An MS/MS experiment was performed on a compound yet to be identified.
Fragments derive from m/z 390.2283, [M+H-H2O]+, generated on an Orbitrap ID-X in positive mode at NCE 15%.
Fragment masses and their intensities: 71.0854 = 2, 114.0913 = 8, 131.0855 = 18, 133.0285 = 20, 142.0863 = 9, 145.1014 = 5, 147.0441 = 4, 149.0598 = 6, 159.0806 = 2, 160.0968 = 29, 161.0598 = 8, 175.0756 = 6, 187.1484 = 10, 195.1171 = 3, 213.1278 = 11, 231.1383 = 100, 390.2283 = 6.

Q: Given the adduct [M+H-H2O]+, what is the neutral mass? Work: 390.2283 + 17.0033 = 407.2316 Da.
Against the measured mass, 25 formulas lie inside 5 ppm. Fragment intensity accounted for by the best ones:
C22H33NO6 +2.0 ppm, 100%
C12H31F2N7O6 +2.9 ppm, 63%
C20H30FN5O3 -4.1 ppm, 88%
C11H32F2N9O3P -4.4 ppm, 62%
Flag: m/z 160.0968 has no C20H30FN5O3-derived formula; C22H33NO6 gives C7H14NO3+.
Since C22H33NO6 explains more fragment intensity than any rival, it was chosen (+2.0 ppm, RDBE 7).
Fragment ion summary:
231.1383 C15H19O2+, loss of C7H13NO3
213.1278 C15H17O+, loss of C7H15NO4
160.0968 C7H14NO3+, loss of C15H18O2
133.0285 C8H5O2+, loss of C14H27NO3
131.0855 C10H11+, loss of C12H21NO5
What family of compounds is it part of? Organoheterocyclic compounds / Naphthofurans
The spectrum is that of Berkedrimane B, C22H33NO6, SMILES CC(=O)NC(C(=O)OC1CCC(C)(C)C2CC=C3C(=O)OCC3(O)C12C)C(C)C.
